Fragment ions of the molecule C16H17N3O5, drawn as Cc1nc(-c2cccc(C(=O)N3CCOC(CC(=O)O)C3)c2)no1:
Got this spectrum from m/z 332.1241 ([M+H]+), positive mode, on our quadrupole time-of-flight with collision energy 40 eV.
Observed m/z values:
90.0345 3 C6H4N+
117.0455 18 C7H5N2+
159.0563 21 C9H7N2O+
187.0512 100 C10H7N2O2+
